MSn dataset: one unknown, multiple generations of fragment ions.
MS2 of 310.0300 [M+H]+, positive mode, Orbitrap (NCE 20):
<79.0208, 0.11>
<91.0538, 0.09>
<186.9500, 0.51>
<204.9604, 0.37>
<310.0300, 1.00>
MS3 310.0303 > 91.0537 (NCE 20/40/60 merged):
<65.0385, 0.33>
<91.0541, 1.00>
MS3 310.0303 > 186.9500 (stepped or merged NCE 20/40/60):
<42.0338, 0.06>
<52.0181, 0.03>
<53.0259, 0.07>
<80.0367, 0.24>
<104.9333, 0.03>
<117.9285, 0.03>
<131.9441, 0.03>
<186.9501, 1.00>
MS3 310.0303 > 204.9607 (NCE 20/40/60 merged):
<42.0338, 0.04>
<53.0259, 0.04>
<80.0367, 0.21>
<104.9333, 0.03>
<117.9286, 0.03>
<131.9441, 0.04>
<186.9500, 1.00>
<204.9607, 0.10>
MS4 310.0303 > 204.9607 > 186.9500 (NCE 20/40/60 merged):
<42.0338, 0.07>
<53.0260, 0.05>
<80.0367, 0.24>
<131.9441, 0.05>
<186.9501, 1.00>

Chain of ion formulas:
C11H13BrN5O+ -(C6H9N3)-> C5H4BrN2O+
Identify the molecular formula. C11H12BrN5O. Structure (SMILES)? Cc1cc(C)nc(NC(=O)c2nn(C)cc2Br)n1.
